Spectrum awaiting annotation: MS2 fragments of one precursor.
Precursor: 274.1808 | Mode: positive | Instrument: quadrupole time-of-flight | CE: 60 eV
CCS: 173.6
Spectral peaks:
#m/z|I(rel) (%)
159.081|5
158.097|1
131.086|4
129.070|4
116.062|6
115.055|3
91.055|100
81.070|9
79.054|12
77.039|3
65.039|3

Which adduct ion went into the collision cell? [M+H]+
Which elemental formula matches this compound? C17H23NO2
Output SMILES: O=C(NC1CCC(O)CC1)c1ccc2c(c1)CCCC2
Molecule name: N-(4-hydroxycyclohexyl)-5,6,7,8-tetrahydronaphthalene-2-carboxamide
